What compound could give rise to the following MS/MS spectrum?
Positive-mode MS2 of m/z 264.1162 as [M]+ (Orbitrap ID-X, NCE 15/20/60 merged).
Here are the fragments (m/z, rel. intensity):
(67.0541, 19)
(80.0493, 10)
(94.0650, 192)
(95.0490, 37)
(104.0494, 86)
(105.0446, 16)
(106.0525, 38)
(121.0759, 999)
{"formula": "C13H18N3OS+", "smiles": "Cc1ccc(C[n+]2csc(CCO)c2C)c(N)n1"}
